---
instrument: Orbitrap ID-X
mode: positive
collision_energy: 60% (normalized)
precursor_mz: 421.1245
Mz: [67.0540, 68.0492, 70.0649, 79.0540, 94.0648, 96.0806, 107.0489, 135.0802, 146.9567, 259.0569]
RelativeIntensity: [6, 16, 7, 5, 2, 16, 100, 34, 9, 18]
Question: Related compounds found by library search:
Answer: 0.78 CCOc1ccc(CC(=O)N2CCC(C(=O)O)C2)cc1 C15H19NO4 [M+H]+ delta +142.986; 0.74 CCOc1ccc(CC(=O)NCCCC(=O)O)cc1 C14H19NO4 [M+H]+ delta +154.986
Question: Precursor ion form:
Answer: [M+H]+
Question: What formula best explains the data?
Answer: C20H24N2O4S2
Question: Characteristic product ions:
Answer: 107.0489 = hydroxybenzyl, 70.0649 = pyrrolinium (proline/pyrrolidine immonium)
Question: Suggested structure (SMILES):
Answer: CCOc1ccc(CC(=O)N2CC3CC2CC3NS(=O)(=O)c2cccs2)cc1
